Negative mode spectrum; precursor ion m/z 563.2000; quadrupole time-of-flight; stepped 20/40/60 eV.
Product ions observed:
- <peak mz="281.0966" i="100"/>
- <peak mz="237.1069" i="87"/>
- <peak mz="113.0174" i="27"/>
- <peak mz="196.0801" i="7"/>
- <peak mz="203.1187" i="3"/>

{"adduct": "[2M-H]-", "formula": "C13H18N2O3S", "precursor_ion": "C26H35N4O6S2-", "groups": "carboxylic acid, amide, thiazole", "smiles": "CC1(C)C(C(=O)NCc2nc(C(=O)O)cs2)C1(C)C", "name": "2-{[(2,2,3,3-tetramethylcyclopropyl)formamido]methyl}-1,3-thiazole-4-carboxylic acid"}
